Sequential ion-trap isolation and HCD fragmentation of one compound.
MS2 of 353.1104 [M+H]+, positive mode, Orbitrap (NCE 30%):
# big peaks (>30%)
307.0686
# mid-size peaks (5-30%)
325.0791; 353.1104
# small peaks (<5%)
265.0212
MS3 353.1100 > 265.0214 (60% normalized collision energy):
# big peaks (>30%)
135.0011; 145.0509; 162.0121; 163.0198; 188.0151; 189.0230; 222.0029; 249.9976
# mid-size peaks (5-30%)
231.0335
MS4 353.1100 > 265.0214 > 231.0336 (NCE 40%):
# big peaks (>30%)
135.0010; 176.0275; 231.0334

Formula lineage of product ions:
C15H21N4O2S2+ -(C5H12O)-> C10H9N4OS2+ -(H2S)-> C10H7N4OS+
formula	C15H20N4O2S2
smiles	CCCCN1CNc2c(C(=O)OCC)sc3nc(SC)nc1c23
